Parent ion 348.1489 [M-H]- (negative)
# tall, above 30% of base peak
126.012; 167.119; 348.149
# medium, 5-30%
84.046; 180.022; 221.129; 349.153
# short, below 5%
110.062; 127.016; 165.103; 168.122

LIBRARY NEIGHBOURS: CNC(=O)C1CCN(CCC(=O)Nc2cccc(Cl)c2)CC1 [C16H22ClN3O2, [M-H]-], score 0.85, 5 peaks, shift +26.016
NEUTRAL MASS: 349.1557
FORMULA: C18H24ClN3O2
PRECURSOR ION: C18H23ClN3O2-
FRAGMENTS: 180.022 C9H7ClNO-, 167.119 C9H15N2O-, 126.012 C6H5ClN-
GROUPS: amide, tertiary amine, benzene ring, piperidine, aryl chloride
SMILES: O=C(CCN1CCC(NC(=O)C2CC2)CC1)Nc1ccc(Cl)cc1
INSTRUMENT: Bruker timsTOF Pro 2
COLLISION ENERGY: stepped 20/40/60 eV
CCS: 182.8
